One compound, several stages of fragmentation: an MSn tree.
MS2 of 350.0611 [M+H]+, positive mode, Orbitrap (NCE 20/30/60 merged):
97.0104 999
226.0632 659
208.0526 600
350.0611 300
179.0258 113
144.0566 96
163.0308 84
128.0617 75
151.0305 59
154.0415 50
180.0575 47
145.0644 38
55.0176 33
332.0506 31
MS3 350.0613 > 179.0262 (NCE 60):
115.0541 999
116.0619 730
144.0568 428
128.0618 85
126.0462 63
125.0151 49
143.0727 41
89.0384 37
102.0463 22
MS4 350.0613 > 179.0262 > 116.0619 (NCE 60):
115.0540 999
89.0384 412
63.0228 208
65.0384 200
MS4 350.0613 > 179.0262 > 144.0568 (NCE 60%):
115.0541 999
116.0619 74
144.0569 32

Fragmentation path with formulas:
C17H17ClNO3S+ -(C7H9NO2S)-> C10H8ClO+ -(CClO)-> C9H8+
C17H17ClNO3S+ -(C7H9NO2S)-> C10H8ClO+ -(Cl)-> C10H8O+
- Best-fit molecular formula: C17H16ClNO3S
- SMILES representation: O=C(O)C1CN(C(=O)Cc2ccsc2)CC1c1ccc(Cl)cc1
